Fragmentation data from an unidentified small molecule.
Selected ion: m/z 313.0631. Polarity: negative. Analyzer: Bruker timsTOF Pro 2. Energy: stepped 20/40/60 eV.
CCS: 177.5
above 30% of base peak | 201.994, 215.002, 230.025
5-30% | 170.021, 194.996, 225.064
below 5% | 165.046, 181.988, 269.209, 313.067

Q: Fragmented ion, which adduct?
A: [M-H]-
Q: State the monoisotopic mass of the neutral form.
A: 314.0701
Q: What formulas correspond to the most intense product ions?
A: 230.025 C10H7F3NS-, 215.002 C9H4F3NS-, 201.994 C8H3F3NS-, 194.996 C9H3F2NS-, 181.988 C8H2F2NS-, 170.021 C8H3F3N-
Q: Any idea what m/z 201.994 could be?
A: C8H3F3NS-
Q: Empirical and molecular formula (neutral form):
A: C14H13F3N2OS
Q: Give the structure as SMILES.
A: CC(Sc1ccc(C#N)c(C(F)(F)F)c1)C(=O)NC1CC1
